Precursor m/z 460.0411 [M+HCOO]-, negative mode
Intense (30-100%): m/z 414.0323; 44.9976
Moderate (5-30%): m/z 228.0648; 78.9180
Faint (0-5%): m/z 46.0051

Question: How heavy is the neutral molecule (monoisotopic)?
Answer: 415.0419
Question: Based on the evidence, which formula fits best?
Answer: C20H18BrNO4
Question: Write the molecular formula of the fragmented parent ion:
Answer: C21H19BrNO6-
Question: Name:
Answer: 2-bromo-N-{2-[4-(furan-2-yl)phenyl]-2-hydroxyethyl}-5-methoxybenzamide
Question: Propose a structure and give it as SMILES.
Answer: COc1ccc(Br)c(C(=O)NCC(O)c2ccc(-c3ccco3)cc2)c1
Question: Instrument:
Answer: Orbitrap ID-X
Question: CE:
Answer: NCE 15
